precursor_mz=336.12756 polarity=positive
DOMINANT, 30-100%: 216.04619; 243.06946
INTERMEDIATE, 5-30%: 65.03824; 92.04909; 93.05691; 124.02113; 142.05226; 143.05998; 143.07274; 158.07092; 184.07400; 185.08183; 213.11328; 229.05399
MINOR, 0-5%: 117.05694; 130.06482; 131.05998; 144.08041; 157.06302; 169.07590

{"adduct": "[M+H]+", "candidate_formulas": "C14H22FNO5S (0.0 ppm), C10H18F5N5S (-0.1 ppm), C18H17N5S (-0.5 ppm), C16H19FN3O2P (+1.2 ppm); 28 CHNOPSFCl formulas within 5 ppm", "formula": "C18H17N5S", "rdbe": "13", "groups": "thioether, benzene ring, pyridine, indole", "smiles": "CCn1c(SCc2cccnc2)nnc1-c1c[nH]c2ccccc12", "instrument": "Orbitrap ID-X", "collision_energy": "NCE 60%"}
